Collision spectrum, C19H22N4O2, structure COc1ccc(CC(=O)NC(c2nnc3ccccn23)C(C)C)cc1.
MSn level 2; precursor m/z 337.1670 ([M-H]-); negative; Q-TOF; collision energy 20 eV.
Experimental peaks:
106.042 (98) 118.041 (351) [C6H4N3-] 121.067 (27) [C8H9O-] 172.039 (251) 203.095 (25) [C10H11N4O-] 215.094 (634) [C11H11N4O-] 218.118 (49) [C13H16NO2-] 337.168 (999) [C19H21N4O2-]
